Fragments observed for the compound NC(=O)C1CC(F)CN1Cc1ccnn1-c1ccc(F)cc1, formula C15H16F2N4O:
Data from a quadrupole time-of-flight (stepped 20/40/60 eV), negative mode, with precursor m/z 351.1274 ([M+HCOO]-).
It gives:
• m/z:109.0413; y:4; assignment:C5H5N2O-
• m/z:110.0411; y:4; assignment:C6H5FN-
• m/z:134.0410; y:50
• m/z:136.0524; y:3
• m/z:161.0516; y:3; assignment:C9H6FN2-
• m/z:162.0729; y:5
• m/z:175.0677; y:11; assignment:C10H8FN2-
• m/z:185.0491; y:4
• m/z:226.0771; y:7; assignment:C13H9FN3-
• m/z:242.1107; y:36
• m/z:285.1161; y:100; assignment:C15H14FN4O-
• m/z:305.1217; y:79; assignment:C15H15F2N4O-
CCS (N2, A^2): 173.9
